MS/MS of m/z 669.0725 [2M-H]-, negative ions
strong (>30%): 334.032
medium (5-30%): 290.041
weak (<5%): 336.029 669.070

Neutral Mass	335.0394
Formula	C13H15ClFNO4S
Precursor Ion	C26H29Cl2F2N2O8S2-
Rdbe	6
Instrument	Bruker timsTOF Pro 2
Collision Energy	20 eV
Ccs	233.3
